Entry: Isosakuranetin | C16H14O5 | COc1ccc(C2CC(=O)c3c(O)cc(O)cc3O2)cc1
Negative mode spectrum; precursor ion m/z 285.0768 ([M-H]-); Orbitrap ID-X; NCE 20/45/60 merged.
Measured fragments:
mz,intensity,formula
63.0236,75,C5H3-
65.0029,78,
80.0264,52,C5H4O-
83.0135,47,
107.0135,70,C6H3O2-
108.0214,189,C6H4O2-
136.0163,131,C7H4O3-
151.0034,82,C7H3O4-
164.0112,262,C8H4O4-
175.0762,26,
243.0656,44,C14H11O4-
285.0758,999,C16H13O5-
